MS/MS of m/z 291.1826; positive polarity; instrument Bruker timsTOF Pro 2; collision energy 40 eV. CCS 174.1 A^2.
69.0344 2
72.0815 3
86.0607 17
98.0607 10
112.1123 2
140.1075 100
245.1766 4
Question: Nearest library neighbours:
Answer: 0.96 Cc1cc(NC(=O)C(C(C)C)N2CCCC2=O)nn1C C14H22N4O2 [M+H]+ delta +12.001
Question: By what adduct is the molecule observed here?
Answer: [M+H]+
Question: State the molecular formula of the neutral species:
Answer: C15H22N4O2
Question: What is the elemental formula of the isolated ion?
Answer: C15H23N4O2+
Question: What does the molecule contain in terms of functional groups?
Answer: amide; lactam; pyrazole
Question: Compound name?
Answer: N-(3-cyclopropyl-1H-pyrazol-5-yl)-3-methyl-2-(2-oxopyrrolidin-1-yl)butanamide
Question: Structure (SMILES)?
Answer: CC(C)C(C(=O)Nc1cc(C2CC2)n[nH]1)N1CCCC1=O
